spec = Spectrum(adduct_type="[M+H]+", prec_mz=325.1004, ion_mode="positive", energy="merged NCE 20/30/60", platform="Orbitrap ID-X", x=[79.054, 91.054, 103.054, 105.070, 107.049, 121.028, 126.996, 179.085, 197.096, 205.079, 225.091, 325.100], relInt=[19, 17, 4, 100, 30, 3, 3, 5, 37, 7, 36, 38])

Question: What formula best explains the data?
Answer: C18H16N2O2S
Question: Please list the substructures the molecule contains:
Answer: amide; benzene ring; thiazole
Question: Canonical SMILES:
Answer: O=C(Nc1nccs1)c1ccccc1OCCc1ccccc1
